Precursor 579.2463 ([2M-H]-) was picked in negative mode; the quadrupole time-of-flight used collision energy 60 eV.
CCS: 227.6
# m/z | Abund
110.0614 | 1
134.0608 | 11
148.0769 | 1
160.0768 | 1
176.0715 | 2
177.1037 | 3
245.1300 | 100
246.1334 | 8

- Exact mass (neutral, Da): 290.1267
- Formula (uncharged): C15H18N2O4
- Formula, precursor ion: C30H35N4O8-
- Substructures: carboxylic acid, amide, phenol, aniline nitrogen, benzene ring, piperazine
- Putative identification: 1-[4-(3-hydroxyphenyl)piperazine-1-carbonyl]cyclopropane-1-carboxylic acid
- Identify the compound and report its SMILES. O=C(O)C1(C(=O)N2CCN(c3cccc(O)c3)CC2)CC1
